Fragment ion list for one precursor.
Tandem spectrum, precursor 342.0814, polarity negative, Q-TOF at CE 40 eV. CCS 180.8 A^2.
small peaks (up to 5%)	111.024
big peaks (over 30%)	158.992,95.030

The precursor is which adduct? [M-H]-
Composition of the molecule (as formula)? C15H18FNO5S
Best-matching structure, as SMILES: CC(CC(=O)N1CCC(C(=O)O)C1)S(=O)(=O)c1ccc(F)cc1
What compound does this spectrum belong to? 1-[3-(4-fluorobenzenesulfonyl)butanoyl]pyrrolidine-3-carboxylic acid
